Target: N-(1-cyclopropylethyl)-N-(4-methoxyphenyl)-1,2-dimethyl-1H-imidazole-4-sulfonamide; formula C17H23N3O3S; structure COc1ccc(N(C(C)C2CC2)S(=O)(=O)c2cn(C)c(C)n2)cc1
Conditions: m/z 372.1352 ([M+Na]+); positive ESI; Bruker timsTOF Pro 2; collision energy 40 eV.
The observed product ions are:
abundant (over 30%): 304.075, 136.076, 119.057, 118.050. less abundant (5 to 30%): 305.065, 303.072, 303.066, 190.126, 190.121, 173.097, 162.095, 160.107, 160.077, 158.096, 149.082, 136.079, 122.060, 121.074, 118.057, 118.045.
